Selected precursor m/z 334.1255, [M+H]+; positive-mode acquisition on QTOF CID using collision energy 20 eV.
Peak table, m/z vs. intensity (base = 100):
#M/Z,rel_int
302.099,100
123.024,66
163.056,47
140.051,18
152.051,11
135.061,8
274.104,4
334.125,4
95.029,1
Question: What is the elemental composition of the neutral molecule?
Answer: C18H17F2NO3
Question: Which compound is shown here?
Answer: methyl 3-[(4-fluorophenyl)formamido]-2-[(4-fluorophenyl)methyl]propanoate
Question: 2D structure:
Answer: COC(=O)C(CNC(=O)c1ccc(F)cc1)Cc1ccc(F)cc1
